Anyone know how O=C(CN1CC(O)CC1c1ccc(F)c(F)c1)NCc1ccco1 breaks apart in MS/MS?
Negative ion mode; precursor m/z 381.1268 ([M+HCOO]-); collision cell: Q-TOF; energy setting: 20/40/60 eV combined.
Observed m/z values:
96.0453 [8] <C5H6NO->
138.0558 [6] <C7H8NO2->
165.0668 [22] <C8H9N2O2->
178.0470 [3] <C10H6F2N->
335.1224 [100] <C17H17F2N2O3->
